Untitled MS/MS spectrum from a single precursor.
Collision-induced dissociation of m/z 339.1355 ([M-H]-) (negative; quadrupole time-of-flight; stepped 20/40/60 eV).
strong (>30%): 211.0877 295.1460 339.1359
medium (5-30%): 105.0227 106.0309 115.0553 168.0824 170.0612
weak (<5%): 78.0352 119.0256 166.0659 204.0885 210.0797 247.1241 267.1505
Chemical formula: C19H20N2O4
2D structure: O=C(O)c1cccc(C(=O)N(Cc2ccccc2)CC2CCCO2)n1
